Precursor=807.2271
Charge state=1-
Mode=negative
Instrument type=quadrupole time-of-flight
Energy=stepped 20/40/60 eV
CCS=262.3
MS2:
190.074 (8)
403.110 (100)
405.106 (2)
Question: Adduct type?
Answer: [2M-H]-
Question: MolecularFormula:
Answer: C19H16N8OS
Question: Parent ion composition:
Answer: C38H31N16O2S2-
Question: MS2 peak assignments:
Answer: 403.110 C19H15N8OS-; 190.074 C8H8N5O-
Question: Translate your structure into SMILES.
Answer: N#Cc1c(CCCNC(=O)c2nccnc2-c2nc3ccccc3s2)n[nH]c1N
Question: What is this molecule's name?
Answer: N-[3-(5-amino-4-cyano-1H-pyrazol-3-yl)propyl]-3-(1,3-benzothiazol-2-yl)pyrazine-2-carboxamide
